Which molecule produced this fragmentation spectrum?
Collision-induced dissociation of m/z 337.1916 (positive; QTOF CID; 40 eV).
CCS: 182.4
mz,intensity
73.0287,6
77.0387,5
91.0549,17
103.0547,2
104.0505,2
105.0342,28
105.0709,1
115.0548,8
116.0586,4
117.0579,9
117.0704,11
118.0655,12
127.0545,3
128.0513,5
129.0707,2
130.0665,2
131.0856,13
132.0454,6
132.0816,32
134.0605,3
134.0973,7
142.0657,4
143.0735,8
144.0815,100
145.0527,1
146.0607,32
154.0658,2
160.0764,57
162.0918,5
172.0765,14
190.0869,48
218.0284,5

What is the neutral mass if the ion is [M+H]+? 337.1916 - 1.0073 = 336.1843 Da.
formula_candidates=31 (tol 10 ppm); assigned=C21H24N2O2; error=+1.6 ppm; rdbe=11
Reading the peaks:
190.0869 C11H12NO2+, loss of C10H13N
160.0764 C10H10NO+, loss of C11H15NO
146.0607 C9H8NO+, loss of C12H17NO
144.0815 C10H10N+, loss of C11H15NO2
132.0816 C9H10N+, loss of C12H15NO2
105.0342 C7H5O+, loss of C14H20N2O; benzoyl
91.0549 C7H7+, loss of C14H18N2O2; benzyl/tropylium
Our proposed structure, O=C(NCC1CC1c1ccccc1)c1ccccc1N1CCOCC1, matches the formula C21H24N2O2.
Note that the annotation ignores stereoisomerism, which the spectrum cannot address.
